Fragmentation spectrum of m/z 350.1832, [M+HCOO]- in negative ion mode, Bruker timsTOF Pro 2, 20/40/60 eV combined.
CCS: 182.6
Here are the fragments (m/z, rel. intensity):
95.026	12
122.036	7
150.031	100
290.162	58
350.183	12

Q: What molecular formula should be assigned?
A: C15H23N5O2
Q: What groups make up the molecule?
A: methoxy; tertiary amine; urea; pyrrolidine; pyrimidine
Q: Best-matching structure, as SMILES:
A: COc1ccnc(CNC(=O)N2CCC3(CCN(C)C3)C2)n1
